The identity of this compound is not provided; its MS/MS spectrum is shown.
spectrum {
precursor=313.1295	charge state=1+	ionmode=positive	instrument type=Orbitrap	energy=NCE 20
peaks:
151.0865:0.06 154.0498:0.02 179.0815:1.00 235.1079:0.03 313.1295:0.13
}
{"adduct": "[M+H]+", "formula": "C16H16N4O3", "smiles": "Cn1cccc(C(=O)NCCn2cc(-c3ccco3)cn2)c1=O"}
